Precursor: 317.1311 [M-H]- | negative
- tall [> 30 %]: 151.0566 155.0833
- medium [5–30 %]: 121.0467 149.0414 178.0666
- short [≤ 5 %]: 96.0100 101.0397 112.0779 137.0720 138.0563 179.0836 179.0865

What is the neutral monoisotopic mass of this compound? 318.1380
Formula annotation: C17H19FN2O3
Give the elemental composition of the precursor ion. C17H18FN2O3-
Double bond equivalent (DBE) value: 9
Structural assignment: Cc1c(CNC(=O)C2CCN(C)C(=O)C2)oc2ccc(F)cc12
MS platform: Bruker timsTOF Pro 2
Collision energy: 40 eV
CCS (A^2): 179.1
